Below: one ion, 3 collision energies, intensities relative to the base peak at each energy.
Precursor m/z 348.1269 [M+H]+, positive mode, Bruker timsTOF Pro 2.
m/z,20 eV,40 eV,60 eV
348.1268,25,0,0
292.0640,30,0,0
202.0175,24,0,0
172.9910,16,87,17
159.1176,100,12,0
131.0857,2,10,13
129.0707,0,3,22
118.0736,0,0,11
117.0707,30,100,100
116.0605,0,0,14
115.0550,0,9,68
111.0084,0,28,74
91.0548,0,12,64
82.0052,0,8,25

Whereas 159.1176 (C12H15+) is the most intense fragment under gentle conditions, 117.0707 (C9H9+) prevails under harsh ones.
Annotated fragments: 292.0640 C14H14NO4S+; 202.0175 C7H8NO4S+; 172.9910 C6H5O4S+; 159.1176 C12H15+; 131.0857 C10H11+; 129.0707 C10H9+; 117.0707 C9H9+; 115.0550 C9H7+
Candidate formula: C18H21NO4S
Can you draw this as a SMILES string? S(C)(=O)(=O)c1ccc(C(=O)NCC2(c3ccccc3)CC2(C)C)o1
